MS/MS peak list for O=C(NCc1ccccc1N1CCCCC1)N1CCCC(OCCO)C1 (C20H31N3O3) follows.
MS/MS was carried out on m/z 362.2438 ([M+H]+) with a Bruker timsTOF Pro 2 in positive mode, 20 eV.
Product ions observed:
m/z intensità assegnazione
146.118 0.14 C7H16NO2+
162.129 0.09 C11H16N+
172.097 0.05 C8H14NO3+
174.129 0.16 C12H16N+
217.134 1.00 C13H17N2O+
362.244 0.87 C20H32N3O3+
CCS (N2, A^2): 183.4
